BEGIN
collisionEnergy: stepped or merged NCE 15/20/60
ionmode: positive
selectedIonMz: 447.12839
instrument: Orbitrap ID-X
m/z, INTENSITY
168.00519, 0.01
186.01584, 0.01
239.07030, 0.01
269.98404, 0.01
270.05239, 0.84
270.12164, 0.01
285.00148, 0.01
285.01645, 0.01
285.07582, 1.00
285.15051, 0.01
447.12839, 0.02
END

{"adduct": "[M+H]+", "formula": "C22H22O10", "fragments": "285.07582 C16H13O5+; 270.05239 C15H10O5+", "class": "Flavonoids", "name": "Oroxylin 7-O-glucoside", "smiles": "COc1c(OC2OC(CO)C(O)C(O)C2O)cc2oc(-c3ccccc3)cc(=O)c2c1O"}
